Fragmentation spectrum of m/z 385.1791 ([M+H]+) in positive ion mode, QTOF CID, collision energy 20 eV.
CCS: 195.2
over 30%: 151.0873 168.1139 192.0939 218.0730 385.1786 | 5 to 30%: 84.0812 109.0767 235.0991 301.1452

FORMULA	C19H21FN6O2
SMILES	C1CCC(NC(=O)Nc2cc(C)n(-c3cccc(F)c3)n2)(c2noc(C)n2)C1
